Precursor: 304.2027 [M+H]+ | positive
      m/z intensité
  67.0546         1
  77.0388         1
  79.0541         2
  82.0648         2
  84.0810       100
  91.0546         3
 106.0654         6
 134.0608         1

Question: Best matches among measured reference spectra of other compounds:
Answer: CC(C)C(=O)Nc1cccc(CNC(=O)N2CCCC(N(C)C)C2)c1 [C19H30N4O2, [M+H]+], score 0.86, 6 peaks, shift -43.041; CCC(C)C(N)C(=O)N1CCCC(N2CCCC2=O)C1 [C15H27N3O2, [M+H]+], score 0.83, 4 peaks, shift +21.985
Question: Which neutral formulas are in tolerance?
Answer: C10H25N9S (+0.2 ppm), C17H25N3O2 (+2.5 ppm), C16H30ClNO2 (-3.6 ppm), C12H23F2N7 (-9.5 ppm); 10 CHNOPSFCl formulas within 10 ppm
Question: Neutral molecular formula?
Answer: C17H25N3O2
Question: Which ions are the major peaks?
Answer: 106.0654 C7H8N+; 91.0546 C7H7+; 84.0810 C5H10N+
Question: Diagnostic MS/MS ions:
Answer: 91.0546 = benzyl/tropylium; 84.0810 = tetrahydropyridinium (piperidine type)
Question: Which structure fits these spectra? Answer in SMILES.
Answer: N1CCCCC1C(=O)Nc1cccc(CN(CC)C(C)=O)c1
Question: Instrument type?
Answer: Bruker timsTOF Pro 2
Question: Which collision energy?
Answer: 60 eV
Question: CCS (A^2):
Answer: 169.0
